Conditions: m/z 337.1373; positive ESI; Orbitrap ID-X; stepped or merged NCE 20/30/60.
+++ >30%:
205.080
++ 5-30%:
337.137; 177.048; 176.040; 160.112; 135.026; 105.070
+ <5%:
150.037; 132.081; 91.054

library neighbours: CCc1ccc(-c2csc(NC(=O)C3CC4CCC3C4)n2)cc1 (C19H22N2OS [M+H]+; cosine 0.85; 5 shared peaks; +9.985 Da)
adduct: [M+H]+
candidate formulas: C20H20N2OS (+1.2 ppm), C17H21FN2O2S (-2.2 ppm), C17H18F6 (-3.7 ppm), C17H18F2N2O3 (+4.4 ppm); 33 CHNOPSFCl formulas within 5 ppm
formula: C20H20N2OS
fragments: 205.080 C11H13N2S+; 177.048 C9H9N2S+; 176.040 C9H8N2S+; 160.112 C11H14N+; 132.081 C9H10N+; 105.070 C8H9+; 91.054 C7H7+
groups: amide, benzene ring, thiazole
smiles: CCN(C(=O)CCc1ccccc1)c1nc(-c2ccccc2)cs1
